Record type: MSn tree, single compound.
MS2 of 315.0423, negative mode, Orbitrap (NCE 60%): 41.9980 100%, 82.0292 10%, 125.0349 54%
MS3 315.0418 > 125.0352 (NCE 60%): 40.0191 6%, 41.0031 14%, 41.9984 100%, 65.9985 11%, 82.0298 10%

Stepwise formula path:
C13H10F3N2O2S- -(C8H5F3S)-> C5H5N2O2-
Q: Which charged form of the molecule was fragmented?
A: [M-H]-
Q: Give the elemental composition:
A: C13H11F3N2O2S
Q: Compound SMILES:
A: O=c1cc(CSCc2cccc(C(F)(F)F)c2)[nH]c(=O)[nH]1
